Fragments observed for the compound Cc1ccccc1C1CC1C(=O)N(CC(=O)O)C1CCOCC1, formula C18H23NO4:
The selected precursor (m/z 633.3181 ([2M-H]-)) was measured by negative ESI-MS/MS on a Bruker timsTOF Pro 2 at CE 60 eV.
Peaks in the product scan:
131.0870 (166, C10H11-), 157.0657 (999, C11H9O-), 159.0814 (255, C11H11O-), 187.0995 (87), 188.1076 (350, C12H14NO-), 242.1541 (78, C16H20NO-), 272.1654 (587, C17H22NO2-), 316.1554 (731, C18H22NO4-)
CCS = 251.4
